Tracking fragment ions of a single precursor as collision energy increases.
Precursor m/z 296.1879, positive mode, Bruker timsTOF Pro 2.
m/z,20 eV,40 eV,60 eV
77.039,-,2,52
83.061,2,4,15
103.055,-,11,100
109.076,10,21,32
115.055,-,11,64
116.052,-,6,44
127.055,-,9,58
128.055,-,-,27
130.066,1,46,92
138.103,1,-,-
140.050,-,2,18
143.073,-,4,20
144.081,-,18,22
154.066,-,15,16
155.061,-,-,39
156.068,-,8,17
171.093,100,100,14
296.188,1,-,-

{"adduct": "[M+H]+", "formula": "C17H21N5", "smiles": "CC(NCc1cn(C)nc1-c1ccccc1)c1nccn1C"}
